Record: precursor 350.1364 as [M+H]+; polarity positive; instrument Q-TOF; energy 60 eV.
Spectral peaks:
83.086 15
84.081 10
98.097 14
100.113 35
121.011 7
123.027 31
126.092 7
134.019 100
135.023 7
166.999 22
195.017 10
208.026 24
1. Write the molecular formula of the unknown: C17H23N3OS2
2. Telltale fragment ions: 84.081 = tetrahydropyridinium (piperidine type)
3. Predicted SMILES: Cc1nc(-c2ccc(CCNC(=O)N3CCCC(C)C3)s2)cs1
